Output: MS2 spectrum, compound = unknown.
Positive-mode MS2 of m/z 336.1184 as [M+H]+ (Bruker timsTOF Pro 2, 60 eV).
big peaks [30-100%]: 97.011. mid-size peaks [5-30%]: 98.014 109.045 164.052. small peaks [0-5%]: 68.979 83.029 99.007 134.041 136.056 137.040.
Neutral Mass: 335.1104
Precursor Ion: C16H19FN3O2S+
Fragments: 164.052 C9H7FNO+, 109.045 C7H6F+, 97.011 C5H5S+
Diagnostic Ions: 109.045 = fluorobenzyl
Formula: C16H18FN3O2S
Rdbe: 9
Groups: amide; aniline nitrogen; benzene ring; thiophene; aryl fluoride
Smiles: Cc1cc(NCC(=O)N(C)Cc2cccs2)c(C(N)=O)cc1F
